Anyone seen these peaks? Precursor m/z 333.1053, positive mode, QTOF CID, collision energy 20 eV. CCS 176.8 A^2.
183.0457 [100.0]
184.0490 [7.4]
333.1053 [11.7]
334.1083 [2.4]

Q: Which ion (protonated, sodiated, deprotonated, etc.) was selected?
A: [M+H]+
Q: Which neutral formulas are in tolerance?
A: C11H20Cl2F2N4O (-0.6 ppm), C17H14F2N2O3 (+2.3 ppm), C9H22Cl2N6OS (+8.2 ppm); 81 CHNOPSFCl formulas within 10 ppm
Q: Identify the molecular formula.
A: C17H14F2N2O3
Q: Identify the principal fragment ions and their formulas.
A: 183.0457 C9H8FO3+
Q: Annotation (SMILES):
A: COc1ccc(F)c(C(=O)NCc2cc(C#N)ccc2F)c1OC
Q: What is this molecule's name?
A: N-[(5-cyano-2-fluorophenyl)methyl]-6-fluoro-2,3-dimethoxybenzamide
